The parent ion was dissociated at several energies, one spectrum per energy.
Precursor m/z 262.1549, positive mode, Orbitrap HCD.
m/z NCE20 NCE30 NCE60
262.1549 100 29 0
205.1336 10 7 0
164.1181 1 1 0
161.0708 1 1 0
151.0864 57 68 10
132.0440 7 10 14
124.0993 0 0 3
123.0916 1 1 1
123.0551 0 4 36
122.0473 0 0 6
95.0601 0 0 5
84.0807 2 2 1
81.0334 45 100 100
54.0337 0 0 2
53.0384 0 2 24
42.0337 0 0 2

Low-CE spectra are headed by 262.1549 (C14H20N3O2+); high-CE spectra are headed by 81.0334 (C5H5O+).
adduct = [M+H]+
fragments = 151.0864 C8H11N2O+; 132.0440 C8H6NO+; 123.0551 C6H7N2O+; 81.0334 C5H5O+; 53.0384 C4H5+
formula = C14H19N3O2
smiles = n1(CC)nc(C)c(C(=O)N(C)Cc2ccoc2)c1C
